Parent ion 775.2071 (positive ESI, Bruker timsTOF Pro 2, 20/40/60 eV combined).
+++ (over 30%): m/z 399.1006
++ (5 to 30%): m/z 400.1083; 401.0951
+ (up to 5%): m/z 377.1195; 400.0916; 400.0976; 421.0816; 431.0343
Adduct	[2M+Na]+
Neutral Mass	376.1093
Formula	C18H20N2O5S
